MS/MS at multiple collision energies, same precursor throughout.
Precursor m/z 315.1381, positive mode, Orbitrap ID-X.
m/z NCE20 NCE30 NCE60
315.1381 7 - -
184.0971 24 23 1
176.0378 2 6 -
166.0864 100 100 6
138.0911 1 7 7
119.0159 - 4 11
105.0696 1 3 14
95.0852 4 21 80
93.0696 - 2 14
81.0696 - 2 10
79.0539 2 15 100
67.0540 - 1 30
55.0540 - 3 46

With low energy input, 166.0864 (C9H12NO2+) is the prominent product ion; with high energy input, 79.0539 (C6H7+) is.
ADDUCT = [M+H]+
FORMULA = C14H22N2O4S
SMILES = CN(C(=O)N1CC2C3CCC(O3)C2C1)C1CCS(=O)(=O)C1
